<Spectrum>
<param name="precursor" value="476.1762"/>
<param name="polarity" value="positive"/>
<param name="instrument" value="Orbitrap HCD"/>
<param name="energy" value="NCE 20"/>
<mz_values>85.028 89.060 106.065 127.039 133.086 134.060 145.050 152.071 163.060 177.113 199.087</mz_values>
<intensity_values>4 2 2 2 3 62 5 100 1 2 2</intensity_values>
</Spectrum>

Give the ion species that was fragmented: [M+H]+
Formula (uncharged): C20H29NO12
Substructures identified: amide; alcohol; glycoside; benzene ring
Structure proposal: NC(=O)C(OC1OC(COC2OC(CO)C(O)C(O)C2O)C(O)C(O)C1O)c1ccccc1
